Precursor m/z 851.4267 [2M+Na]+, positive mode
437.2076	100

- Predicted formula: C21H27FN6O2
- MS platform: Bruker timsTOF Pro 2
- CE: 40 eV
- CCS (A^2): 290.0
